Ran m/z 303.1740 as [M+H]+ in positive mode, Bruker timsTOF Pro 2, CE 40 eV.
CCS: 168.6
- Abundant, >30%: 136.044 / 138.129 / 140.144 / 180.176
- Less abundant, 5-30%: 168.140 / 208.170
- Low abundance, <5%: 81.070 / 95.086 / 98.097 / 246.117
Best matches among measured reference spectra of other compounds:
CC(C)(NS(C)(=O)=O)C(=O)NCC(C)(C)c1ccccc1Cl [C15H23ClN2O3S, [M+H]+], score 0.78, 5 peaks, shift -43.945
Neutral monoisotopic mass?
302.1664
Which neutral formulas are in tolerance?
C14H26N2O3S (+1.0 ppm), C17H22F4 (+3.2 ppm), C10H25F2N4O2P (-5.3 ppm); 20 CHNOPSFCl formulas within 10 ppm
Composition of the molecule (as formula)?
C14H26N2O3S
Which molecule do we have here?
N-(1-{8-azaspiro[4.5]decan-8-yl}-2-methyl-1-oxopropan-2-yl)methanesulfonamide
SMILES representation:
CC(C)(NS(C)(=O)=O)C(=O)N1CCC2(CCCC2)CC1
